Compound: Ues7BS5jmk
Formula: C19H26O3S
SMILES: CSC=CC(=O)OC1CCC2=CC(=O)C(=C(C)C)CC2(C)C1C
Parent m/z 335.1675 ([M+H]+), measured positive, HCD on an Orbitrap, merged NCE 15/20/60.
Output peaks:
```
335.170; 3
217.159; 100 C15H21O+
175.112; 6 C12H15O+
161.096; 13 C11H13O+
147.080; 19 C10H11O+
133.101; 3 C10H13+
133.065; 4 C9H9O+
119.085; 6 C9H11+
105.070; 7 C8H9+
101.005; 4 C4H5OS+
95.085; 18 C7H11+
93.070; 3 C7H9+
91.054; 6 C7H7+
67.054; 5 C5H7+
55.054; 2 C4H7+
```
